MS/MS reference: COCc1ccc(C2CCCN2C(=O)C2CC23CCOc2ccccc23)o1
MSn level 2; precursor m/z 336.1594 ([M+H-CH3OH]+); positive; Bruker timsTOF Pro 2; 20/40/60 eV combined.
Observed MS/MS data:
mass/charge | height
---: | ---:
115.0547 | 34
141.0703 | 39
144.0574 | 31
150.0919 | 69
159.0808 | 25
169.0658 | 25
187.0758 | 100
336.1598 | 52
CCS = 184.3
